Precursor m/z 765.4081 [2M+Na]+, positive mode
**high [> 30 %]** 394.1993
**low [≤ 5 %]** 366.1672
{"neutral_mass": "371.2097", "formula": "C22H29NO4", "smiles": "CCOC(=O)C(NC(=O)C(C)c1ccc2cc(OC)ccc2c1)C(C)(C)C", "instrument": "Bruker timsTOF Pro 2", "collision_energy": "60 eV", "ccs": "285.2"}
